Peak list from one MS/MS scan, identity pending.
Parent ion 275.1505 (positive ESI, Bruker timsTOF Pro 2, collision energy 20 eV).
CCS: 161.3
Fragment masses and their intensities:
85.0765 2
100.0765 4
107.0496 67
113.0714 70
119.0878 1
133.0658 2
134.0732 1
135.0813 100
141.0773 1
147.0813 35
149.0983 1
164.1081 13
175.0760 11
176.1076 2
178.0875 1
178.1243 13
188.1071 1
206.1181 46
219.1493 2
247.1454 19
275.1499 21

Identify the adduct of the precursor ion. [M+H]+. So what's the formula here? C14H18N4O2. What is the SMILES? CC(Cc1ccc(O)cc1)N(C)C(=O)Cn1ccnn1. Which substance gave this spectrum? N-[1-(4-hydroxyphenyl)propan-2-yl]-N-methyl-2-(1H-1,2,3-triazol-1-yl)acetamide.
